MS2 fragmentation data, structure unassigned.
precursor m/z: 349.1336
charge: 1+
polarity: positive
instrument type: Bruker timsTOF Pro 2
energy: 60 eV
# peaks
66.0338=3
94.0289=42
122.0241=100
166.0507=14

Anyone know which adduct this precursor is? [M+H]+. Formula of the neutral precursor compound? C16H20N4O3S. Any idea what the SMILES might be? Cc1csc(N2CCN(C(=O)c3cccnc3OCCO)CC2)n1.
